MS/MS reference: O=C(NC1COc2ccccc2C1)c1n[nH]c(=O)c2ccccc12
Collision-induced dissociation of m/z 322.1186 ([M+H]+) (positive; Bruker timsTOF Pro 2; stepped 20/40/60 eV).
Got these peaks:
**dominant [30-100%]** 322.1198	173.0351	145.0405	133.0654	105.0705
**intermediate [5-30%]** 130.0293	103.0549	90.0344
CCS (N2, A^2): 181.3
